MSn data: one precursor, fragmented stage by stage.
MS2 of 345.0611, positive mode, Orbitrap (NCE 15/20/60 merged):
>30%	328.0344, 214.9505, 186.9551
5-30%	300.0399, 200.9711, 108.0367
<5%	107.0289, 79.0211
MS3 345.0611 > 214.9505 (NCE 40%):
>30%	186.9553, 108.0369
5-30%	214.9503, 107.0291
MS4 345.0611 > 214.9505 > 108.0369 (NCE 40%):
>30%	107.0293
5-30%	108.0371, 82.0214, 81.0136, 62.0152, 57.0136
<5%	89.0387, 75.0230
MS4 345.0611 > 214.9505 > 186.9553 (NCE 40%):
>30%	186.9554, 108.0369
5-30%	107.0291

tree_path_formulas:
C14H19BrFN2O2+ -(C6H14N2O)-> C8H5BrFO+ -(CBrO)-> C7H5F+
C14H19BrFN2O2+ -(C6H14N2O)-> C8H5BrFO+ -(CO)-> C7H5BrF+
adduct	[M+H]+
formula	C14H18BrFN2O2
smiles	c1(Br)cc(F)cc(C(=O)N(CC(N)=O)CC(C)C)c1C
